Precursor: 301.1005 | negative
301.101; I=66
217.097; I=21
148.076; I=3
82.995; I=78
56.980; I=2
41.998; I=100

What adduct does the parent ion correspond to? [M-H]-. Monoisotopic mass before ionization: 302.1089. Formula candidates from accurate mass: C11H19ClN6S (-0.9 ppm), C15H20ClFO3 (-2.4 ppm), C16H18N2O2S (-3.7 ppm), C13H20Cl2N4 (+4.2 ppm), C14H12F2N6 (-4.5 ppm); 24 CHNOPSFCl formulas within 5 ppm. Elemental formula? C16H18N2O2S. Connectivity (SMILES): Cc1ccc(C(=O)NCCNC(=O)c2cccs2)cc1C. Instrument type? Orbitrap ID-X, MSn scans merged into one pseudo-MS2. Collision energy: NCE 20/30/40/60 merged.
